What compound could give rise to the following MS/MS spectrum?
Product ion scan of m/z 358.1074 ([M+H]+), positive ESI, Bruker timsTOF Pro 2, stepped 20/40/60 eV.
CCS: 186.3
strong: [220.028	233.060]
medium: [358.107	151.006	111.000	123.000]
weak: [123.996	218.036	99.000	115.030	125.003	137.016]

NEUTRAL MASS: 357.0993
PRECURSOR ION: C17H17ClN5O2+
FORMULA: C17H16ClN5O2
RDBE: 12
SMILES: c1ccc(OC)c(N(C)C(=O)c2nn(-c3cccc(Cl)c3)nc2C)n1
